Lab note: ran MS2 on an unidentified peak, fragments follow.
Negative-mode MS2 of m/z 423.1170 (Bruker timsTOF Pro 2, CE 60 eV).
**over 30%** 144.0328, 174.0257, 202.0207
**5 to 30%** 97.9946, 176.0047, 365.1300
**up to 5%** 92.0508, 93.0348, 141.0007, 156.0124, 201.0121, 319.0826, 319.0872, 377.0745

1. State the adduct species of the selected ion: [M-H]-
2. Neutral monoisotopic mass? 424.1239
3. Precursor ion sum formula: C18H23N4O4S2-
4. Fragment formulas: 156.0124 C6H6NO2S-, 97.9946 C3H2N2S-
5. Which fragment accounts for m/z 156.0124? C6H6NO2S-
6. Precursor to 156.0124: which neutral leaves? C12H17N3O2S
7. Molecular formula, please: C18H24N4O4S2
8. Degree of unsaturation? 9
9. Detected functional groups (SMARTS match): amide; alcohol; tertiary amine; sulfonamide; benzene ring; piperazine; thiazole
10. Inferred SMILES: CCC(CO)N1CCN(S(=O)(=O)c2ccc(C(=O)Nc3nccs3)cc2)CC1
